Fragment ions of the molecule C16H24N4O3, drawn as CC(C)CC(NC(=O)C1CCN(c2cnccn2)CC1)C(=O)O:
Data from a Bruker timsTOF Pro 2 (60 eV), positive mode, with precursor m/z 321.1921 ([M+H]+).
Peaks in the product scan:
Abundant, over 30%	92.0497 [C6H6N+], 108.0557 [C5H6N3+]
Less abundant, 5 to 30%	65.0386 [C5H5+], 79.0291 [C4H3N2+], 81.0447 [C4H5N2+], 104.0496, 107.0604 [C6H7N2+], 120.0444 [C7H6NO+], 134.0715 [C7H8N3+], 162.1021 [C9H12N3+]
Low abundance, up to 5%	82.0652 [C5H8N+], 96.0553 [C4H6N3+], 106.0400 [C5H4N3+], 120.0562 [C6H6N3+], 133.0632, 145.0768 [C9H9N2+], 146.0708 [C8H8N3+], 160.0876 [C9H10N3+], 172.0868 [C10H10N3+]
CCS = 176.2
